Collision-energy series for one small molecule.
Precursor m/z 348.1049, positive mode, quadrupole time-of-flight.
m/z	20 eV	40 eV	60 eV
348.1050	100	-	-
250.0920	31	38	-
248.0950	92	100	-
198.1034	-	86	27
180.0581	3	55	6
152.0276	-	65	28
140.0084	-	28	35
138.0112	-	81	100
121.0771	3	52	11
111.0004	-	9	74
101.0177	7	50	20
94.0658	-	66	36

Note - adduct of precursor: [M+H]+
Q: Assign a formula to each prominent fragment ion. 248.0950 C13H15ClN3+, 198.1034 C12H12N3+, 111.0004 C4H3N2S+, 101.0177 C3H5N2S+, 94.0658 C6H8N+
Formula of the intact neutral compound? C16H18ClN5S
Structure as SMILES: Cc1nnc(CNc2cnn(-c3ccccc3Cl)c2C(C)C)s1
